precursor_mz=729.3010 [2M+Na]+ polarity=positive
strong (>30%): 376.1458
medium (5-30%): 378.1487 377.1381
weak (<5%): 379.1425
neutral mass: 353.1562
formula: C20H23N3OS
precursor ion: C40H46N6NaO2S2+
fragments: 376.1458 C20H23N3NaOS+
rdbe: 11
instrument: Bruker timsTOF Pro 2
collision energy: 40 eV
ccs: 268.4
